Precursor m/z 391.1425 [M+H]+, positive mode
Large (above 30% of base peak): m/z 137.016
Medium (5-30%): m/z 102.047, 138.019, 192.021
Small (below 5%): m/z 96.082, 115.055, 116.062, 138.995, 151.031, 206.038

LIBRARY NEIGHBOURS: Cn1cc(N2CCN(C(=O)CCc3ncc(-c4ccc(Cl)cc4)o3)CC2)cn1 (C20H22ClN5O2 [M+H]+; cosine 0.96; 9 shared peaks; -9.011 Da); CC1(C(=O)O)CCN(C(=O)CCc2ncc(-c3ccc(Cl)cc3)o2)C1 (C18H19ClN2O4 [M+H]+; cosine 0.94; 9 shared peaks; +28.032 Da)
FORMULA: C20H23ClN2O4
SMILES: O=C(O)CCC1CCCN(C(=O)CCc2ncc(-c3ccc(Cl)cc3)o2)C1
INSTRUMENT: Bruker timsTOF Pro 2
COLLISION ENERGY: 60 eV
CCS: 197.9
